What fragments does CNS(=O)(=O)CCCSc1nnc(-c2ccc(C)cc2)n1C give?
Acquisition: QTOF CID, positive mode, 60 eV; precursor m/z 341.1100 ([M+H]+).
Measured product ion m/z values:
78.0013; 0.19
91.0547; 0.38
93.9963; 1.00
106.0656; 0.06
117.0581; 0.14
118.0656; 0.34
130.0663; 0.07
132.0814; 0.33
133.0761; 0.10
136.0434; 0.07
147.0924; 0.30
150.0385; 0.08
172.0879; 0.14
200.1198; 0.11
204.0598; 0.27
206.0758; 0.75
CCS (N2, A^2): 180.2
